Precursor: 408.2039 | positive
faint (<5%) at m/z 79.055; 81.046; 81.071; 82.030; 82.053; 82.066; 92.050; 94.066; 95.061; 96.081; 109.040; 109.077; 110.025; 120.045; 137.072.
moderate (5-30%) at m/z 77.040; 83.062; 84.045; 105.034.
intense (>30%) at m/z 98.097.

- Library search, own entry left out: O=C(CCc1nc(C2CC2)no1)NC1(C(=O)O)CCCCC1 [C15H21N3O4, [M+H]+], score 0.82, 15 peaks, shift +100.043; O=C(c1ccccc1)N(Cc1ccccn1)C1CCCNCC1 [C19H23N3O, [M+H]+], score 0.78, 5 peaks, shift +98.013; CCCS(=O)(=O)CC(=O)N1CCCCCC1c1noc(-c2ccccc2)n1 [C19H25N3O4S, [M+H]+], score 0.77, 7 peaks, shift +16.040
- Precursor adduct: [M+H]+
- What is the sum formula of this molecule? C22H25N5O3
- Fingerprint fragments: 77.040 = phenyl
- Any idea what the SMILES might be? O=C(CCc1nc(C2CC2)no1)N1CCCCCC1c1noc(-c2ccccc2)n1
- MS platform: Bruker timsTOF Pro 2
- CE: 60 eV
- CCS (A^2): 206.1
